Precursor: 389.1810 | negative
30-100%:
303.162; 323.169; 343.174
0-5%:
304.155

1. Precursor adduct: [M+HCOO]-
2. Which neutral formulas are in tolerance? C16H23F3N4O (+1.2 ppm), C15H30F2O4S (-1.4 ppm), C13H24F4N4O2 (-2.2 ppm), C11H24N10OS (-7.9 ppm), C14H25FN6OS (+9.7 ppm); 46 CHNOPSFCl formulas within 10 ppm
3. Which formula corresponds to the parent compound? C16H23F3N4O
4. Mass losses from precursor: CH2O2 (formic acid from the adduct) to 343.174
5. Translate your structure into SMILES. Cn1ccnc1CN1CC(F)CC1CNC(=O)C1CCC(F)(F)C1
6. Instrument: Bruker timsTOF Pro 2
7. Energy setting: 20 eV
8. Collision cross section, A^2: 189.1
